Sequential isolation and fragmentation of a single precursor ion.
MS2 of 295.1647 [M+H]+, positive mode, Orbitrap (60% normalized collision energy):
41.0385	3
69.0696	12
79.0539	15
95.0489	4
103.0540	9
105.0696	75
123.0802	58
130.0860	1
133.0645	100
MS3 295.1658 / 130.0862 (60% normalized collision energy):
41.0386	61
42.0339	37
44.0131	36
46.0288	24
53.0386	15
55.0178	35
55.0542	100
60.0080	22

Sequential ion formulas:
C15H23N2O4+, minus C9H11NO2 gives C6H12NO2+
1. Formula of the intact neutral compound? C15H22N2O4
2. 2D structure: Cc1cc(C)cc(C(=O)NOCCCCCC(=O)NO)c1
